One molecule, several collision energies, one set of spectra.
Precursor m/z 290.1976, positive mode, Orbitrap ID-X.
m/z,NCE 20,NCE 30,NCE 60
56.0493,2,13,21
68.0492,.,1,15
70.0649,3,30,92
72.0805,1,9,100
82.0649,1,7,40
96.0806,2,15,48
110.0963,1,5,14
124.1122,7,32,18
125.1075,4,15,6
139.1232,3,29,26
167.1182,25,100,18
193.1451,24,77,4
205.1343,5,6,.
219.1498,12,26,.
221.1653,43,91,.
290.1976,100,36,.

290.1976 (C15H24N5O+) rules the low-energy spectrum, and 72.0805 (C4H10N+) rules the high-energy one.
Adduct: [M+H]+
Fragments: 221.1653 C13H21N2O+; 219.1498 C13H19N2O+; 193.1451 C10H17N4+; 167.1182 C9H15N2O+; 139.1232 C8H15N2+; 125.1075 C7H13N2+; 124.1122 C8H14N+; 110.0963 C7H12N+
Formula: C15H23N5O
Smiles: O=C1C(N2CCCC(Cn3ccnn3)C2)CCN1C1CC1
